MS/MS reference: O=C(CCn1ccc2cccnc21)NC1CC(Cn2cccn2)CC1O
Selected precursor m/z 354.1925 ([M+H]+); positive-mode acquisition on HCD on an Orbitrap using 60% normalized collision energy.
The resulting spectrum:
55.0176:35;
69.0444:292;
79.0539:315;
96.0804:294;
97.0644:32;
119.0601:432;
131.0601:1000;
173.0710:137
